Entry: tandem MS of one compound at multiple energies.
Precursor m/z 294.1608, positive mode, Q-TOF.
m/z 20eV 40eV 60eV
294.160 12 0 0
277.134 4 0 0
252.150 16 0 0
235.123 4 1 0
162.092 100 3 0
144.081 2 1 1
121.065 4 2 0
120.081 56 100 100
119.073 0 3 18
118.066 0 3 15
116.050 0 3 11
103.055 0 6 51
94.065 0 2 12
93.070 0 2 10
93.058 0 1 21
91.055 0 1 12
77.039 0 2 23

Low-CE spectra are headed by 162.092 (C10H12NO+); high-CE spectra are headed by 120.081 (C8H10N+).
Question: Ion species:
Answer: [M+H]+
Question: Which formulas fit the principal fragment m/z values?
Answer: 252.150 C16H18N3+, 162.092 C10H12NO+, 120.081 C8H10N+, 119.073 C8H9N+, 118.066 C8H8N+, 116.050 C8H6N+, 103.055 C8H7+, 94.065 C6H8N+
Question: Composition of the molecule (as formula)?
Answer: C18H19N3O
Question: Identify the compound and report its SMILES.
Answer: CC(=O)Nc1ccc(CCNCc2cccc(C#N)c2)cc1
Question: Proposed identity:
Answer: N-[4-(2-{[(3-cyanophenyl)methyl]amino}ethyl)phenyl]acetamide
